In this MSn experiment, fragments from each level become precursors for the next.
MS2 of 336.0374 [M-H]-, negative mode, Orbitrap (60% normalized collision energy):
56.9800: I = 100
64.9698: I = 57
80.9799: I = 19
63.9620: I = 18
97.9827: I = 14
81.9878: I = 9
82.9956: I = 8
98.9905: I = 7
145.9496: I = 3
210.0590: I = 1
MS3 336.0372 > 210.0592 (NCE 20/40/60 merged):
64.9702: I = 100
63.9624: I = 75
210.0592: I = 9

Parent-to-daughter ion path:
C15H14NO4S2- -(C5H2O2S)-> C10H12NO2S-
What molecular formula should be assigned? C15H15NO4S2. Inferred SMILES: O=C(O)c1ccc(S(=O)(=O)N2CCCC2c2ccccc2)s1.
